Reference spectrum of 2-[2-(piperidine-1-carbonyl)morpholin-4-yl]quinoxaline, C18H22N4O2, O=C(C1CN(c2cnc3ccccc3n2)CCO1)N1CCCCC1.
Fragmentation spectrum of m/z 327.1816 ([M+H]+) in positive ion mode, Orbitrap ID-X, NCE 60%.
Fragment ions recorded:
68.0494 (61, C4H6N+), 86.0964 (129, C5H12N+), 131.0604 (158, C8H7N2+), 145.0760 (179, C9H9N2+), 147.0553 (82), 158.0713 (290, C9H8N3+), 170.0714 (160, C10H8N3+), 172.0870 (381, C10H10N3+), 186.0663 (111, C10H8N3O+), 186.1026 (265, C11H12N3+), 196.0870 (76, C12H10N3+), 214.0976 (999, C12H12N3O+)
